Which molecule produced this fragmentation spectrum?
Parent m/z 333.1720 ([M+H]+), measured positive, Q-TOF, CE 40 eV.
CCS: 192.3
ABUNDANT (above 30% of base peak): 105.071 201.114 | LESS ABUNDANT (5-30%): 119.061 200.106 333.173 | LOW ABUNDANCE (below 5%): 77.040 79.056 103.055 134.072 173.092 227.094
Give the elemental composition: C20H20N4O. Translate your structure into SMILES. C1CC1c1n[nH]c(-c2cccc(NC(=O)C(C)c3ccccc3)c2)n1.
